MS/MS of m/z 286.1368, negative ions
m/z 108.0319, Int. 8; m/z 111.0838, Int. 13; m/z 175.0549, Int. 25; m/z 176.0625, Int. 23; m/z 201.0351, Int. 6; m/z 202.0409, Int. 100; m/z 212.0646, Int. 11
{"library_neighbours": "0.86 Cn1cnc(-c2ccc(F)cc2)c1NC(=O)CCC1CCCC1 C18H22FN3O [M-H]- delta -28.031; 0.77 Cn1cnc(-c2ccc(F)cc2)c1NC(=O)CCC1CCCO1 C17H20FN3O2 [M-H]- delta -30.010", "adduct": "[M-H]-", "candidate_formulas": "C16H18FN3O (+2.4 ppm), C15H23ClFNO (-4.0 ppm), C10H20F3N3O3 (-5.6 ppm), C11H24F2NO3P (-7.3 ppm), C11H21N5O2S (+8.6 ppm); 16 CHNOPSFCl formulas within 10 ppm", "formula": "C16H18FN3O", "smiles": "Cn1cnc(-c2ccc(F)cc2)c1NC(=O)C1CCCC1", "instrument": "Bruker timsTOF Pro 2", "collision_energy": "60 eV", "ccs": "167.8"}
